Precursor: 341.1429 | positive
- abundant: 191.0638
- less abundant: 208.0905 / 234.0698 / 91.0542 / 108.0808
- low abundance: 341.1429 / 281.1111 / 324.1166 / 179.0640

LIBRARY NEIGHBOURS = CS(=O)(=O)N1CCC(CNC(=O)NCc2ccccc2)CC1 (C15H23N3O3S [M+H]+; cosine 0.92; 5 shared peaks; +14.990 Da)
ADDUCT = [M+H]+
NEUTRAL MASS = 340.1358
CANDIDATE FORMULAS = C10H16N10O4 (+0.1 ppm), C18H20N4OS (-0.5 ppm), C9H20F4N4O5 (-4.0 ppm), C12H22ClF5N2O (+4.5 ppm); 29 CHNOPSFCl formulas within 5 ppm
FORMULA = C18H20N4OS
DIAGNOSTIC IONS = 91.0542 = benzyl/tropylium
SMILES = Cn1cc(-c2ccc(CCNC(=O)NCc3ccccc3)s2)cn1
NAME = 1-benzyl-3-{2-[5-(1-methyl-1H-pyrazol-4-yl)thiophen-2-yl]ethyl}urea
INSTRUMENT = Orbitrap ID-X
COLLISION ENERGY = NCE 20
